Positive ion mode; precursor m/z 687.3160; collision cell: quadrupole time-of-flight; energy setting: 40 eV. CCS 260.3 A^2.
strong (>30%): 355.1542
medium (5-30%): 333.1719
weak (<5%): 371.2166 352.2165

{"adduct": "[2M+Na]+", "formula": "C17H21FN4O2", "fragments": "355.1542 C17H21FN4NaO2+"}
